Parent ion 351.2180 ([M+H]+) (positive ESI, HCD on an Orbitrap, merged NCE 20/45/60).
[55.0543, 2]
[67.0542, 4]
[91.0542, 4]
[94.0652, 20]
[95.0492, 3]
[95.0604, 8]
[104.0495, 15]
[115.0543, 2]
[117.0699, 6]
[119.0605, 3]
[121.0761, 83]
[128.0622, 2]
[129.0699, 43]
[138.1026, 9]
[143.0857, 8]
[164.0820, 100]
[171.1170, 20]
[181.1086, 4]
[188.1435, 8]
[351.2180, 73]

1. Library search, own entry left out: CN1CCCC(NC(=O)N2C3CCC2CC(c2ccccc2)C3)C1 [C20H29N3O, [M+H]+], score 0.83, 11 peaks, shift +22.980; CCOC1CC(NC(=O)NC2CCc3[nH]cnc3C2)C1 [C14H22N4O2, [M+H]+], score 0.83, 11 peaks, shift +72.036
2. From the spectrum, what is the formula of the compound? C21H26N4O
3. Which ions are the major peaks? 171.1170 C13H15+, 164.0820 C8H10N3O+, 138.1026 C7H12N3+, 129.0699 C10H9+, 121.0761 C7H9N2+, 104.0495 C7H6N+, 95.0604 C5H7N2+, 94.0652 C6H8N+
4. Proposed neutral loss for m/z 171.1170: C8H12N4O
5. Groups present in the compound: urea, benzene ring, imidazole
6. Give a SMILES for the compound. O=C(NC1CCc2nc[nH]c2C1)NC1C2CCC1Cc1ccccc1C2
